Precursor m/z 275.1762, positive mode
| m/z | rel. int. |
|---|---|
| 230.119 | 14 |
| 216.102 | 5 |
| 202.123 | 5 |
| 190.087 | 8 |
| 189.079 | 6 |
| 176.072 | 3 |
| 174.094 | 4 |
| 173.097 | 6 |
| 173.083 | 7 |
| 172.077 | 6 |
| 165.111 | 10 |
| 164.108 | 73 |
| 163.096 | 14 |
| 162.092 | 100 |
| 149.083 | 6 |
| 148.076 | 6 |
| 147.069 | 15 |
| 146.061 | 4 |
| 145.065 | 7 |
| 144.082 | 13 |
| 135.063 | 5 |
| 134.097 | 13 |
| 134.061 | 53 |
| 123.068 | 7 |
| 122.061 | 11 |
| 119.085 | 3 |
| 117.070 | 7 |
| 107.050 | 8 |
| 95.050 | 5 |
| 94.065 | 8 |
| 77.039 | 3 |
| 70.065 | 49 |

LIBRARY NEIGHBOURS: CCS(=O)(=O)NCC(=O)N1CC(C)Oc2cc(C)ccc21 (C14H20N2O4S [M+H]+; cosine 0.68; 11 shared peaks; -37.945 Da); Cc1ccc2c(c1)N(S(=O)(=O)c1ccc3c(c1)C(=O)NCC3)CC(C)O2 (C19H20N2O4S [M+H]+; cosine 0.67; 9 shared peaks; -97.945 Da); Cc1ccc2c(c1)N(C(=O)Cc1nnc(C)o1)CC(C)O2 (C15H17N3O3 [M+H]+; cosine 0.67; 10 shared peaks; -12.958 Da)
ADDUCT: [M+H]+
NEUTRAL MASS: 274.1681
FORMULA: C16H22N2O2
SMILES: O=C(CC1(N)CCC1)N1CC(C)Oc2cc(C)ccc21
INSTRUMENT: Bruker timsTOF Pro 2
COLLISION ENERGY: 40 eV
CCS: 168.6
